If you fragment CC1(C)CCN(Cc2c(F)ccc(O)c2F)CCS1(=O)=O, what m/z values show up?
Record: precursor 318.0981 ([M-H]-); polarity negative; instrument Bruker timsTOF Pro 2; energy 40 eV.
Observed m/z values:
abundant (30-100%): [142.024 [C7H4F2O-], 170.042 [C8H6F2NO-], 226.105 [C12H14F2NO-]]
less abundant (5-30%): [318.099 [C14H18F2NO3S-]]
low abundance (0-5%): [109.010 [C6H2FO-], 150.036 [C8H5FNO-], 158.042 [C7H6F2NO-], 238.104 [C13H14F2NO-]]
Ion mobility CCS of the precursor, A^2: 170.9
